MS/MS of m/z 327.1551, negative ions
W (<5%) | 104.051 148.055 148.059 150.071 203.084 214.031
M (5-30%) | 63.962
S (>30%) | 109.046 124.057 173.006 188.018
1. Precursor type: [M-H]-
2. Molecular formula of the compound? C16H25FN2O2S
3. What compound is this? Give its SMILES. Cc1cc(S(=O)(=O)NC2CC(C)(C)NC(C)(C)C2)ccc1F
4. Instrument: Bruker timsTOF Pro 2
5. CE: 60 eV
6. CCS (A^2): 179.2
